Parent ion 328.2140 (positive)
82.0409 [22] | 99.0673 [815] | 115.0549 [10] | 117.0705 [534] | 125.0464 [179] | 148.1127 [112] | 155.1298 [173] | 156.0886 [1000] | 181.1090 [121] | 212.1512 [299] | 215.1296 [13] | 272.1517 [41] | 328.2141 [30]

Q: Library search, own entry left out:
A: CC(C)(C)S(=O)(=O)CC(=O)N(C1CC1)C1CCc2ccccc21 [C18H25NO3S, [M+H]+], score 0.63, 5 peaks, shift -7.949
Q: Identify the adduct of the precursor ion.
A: [M+H]+
Q: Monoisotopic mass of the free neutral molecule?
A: 327.2059
Q: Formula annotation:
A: C18H25N5O
Q: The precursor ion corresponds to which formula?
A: C18H26N5O+
Q: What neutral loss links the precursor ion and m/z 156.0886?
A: C13H16
Q: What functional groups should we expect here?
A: urea; benzene ring
Q: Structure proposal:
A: CN(C(=O)NCc1ncnn1C(C)(C)C)C1CCc2ccccc21
Q: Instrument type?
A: Bruker timsTOF Pro 2
Q: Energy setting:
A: 20 eV
Q: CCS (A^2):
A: 179.2
